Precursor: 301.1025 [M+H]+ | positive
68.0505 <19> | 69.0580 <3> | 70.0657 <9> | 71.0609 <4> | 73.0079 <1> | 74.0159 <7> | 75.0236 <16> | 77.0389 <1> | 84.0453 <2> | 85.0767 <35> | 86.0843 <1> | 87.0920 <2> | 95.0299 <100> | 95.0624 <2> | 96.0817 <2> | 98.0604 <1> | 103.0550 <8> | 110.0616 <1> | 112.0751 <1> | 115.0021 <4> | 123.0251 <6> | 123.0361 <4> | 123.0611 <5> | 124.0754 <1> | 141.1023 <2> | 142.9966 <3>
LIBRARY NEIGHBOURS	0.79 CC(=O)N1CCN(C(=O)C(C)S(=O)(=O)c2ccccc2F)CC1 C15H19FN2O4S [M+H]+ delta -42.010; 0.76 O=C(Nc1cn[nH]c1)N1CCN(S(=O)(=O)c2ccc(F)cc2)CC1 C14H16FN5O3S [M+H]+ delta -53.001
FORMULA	C13H17FN2O3S
FRAGMENTS	115.0021 C5H4FS+, 95.0299 C6H4F+, 85.0767 C4H9N2+, 71.0609 C3H7N2+, 70.0657 C4H8N+, 68.0505 C4H6N+
GROUPS	amide; sulfone; primary amine; benzene ring; pyrrolidine; aryl fluoride
SMILES	c1(F)ccc(S(=O)(=O)C(C)C(=O)N2CCC(N)C2)cc1
INSTRUMENT	Bruker timsTOF Pro 2
COLLISION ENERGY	60 eV
CCS	165.1
